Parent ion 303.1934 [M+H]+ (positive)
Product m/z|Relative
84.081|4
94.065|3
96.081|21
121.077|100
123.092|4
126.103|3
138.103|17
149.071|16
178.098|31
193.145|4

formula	C15H22N6O
fragments	178.098 C9H12N3O+; 149.071 C8H9N2O+; 138.103 C7H12N3+; 126.103 C6H12N3+; 123.092 C7H11N2+; 121.077 C7H9N2+
smiles	CC(C)c1nnc(CNC(=O)c2cc(N(C)C)ccn2)n1C
instrument	Bruker timsTOF Pro 2
collision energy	40 eV
ccs	178.6
